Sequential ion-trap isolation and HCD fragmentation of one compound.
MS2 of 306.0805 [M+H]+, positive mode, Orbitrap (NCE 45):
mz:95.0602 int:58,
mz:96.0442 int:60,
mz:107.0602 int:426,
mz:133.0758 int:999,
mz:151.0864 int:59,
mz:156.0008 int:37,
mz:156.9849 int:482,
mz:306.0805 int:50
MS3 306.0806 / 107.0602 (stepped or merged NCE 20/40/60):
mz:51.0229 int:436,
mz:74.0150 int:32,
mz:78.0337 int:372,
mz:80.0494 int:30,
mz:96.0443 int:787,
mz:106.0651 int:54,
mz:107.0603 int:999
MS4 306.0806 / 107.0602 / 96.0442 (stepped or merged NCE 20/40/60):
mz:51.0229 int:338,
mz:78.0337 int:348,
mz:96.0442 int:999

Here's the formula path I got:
C15H14ClFN3O+, minus C9H7ClFNO gives C6H7N2+
Q: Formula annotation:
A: C15H13ClFN3O
Q: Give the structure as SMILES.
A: c1(C(=O)NC2CN(c3ccccn3)C2)ccc(F)cc1Cl
